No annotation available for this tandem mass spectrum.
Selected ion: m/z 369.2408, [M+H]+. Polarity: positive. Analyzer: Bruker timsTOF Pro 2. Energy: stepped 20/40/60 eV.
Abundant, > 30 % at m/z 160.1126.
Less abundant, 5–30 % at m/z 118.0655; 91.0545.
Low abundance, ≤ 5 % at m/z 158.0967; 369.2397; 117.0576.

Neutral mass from [M+H]+: 369.2408 - 1.0073 = 368.2335 Da.
formula_candidates=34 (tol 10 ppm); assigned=C20H28N6O; error=+2.9 ppm; rdbe=10
Diagnostic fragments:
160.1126 C11H14N+, loss of C9H15N5O
158.0967 C11H12N+, loss of C9H17N5O
118.0655 C8H8N+, loss of C12H21N5O
91.0545 C7H7+, loss of C13H22N6O; benzyl/tropylium
Substructures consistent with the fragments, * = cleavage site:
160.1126 *Cc1ccccc1N1CCCC1
158.0967 *Cc1ccccc1N1CCCC1
118.0655 *c1ccccc1CN(*)C
91.0545 *Cc1ccccc1*
Pretty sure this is CN(Cc1ccccc1N1CCCC1)C(=O)c1cn(C2CCNCC2)nn1 - formula checks out as C20H28N6O.
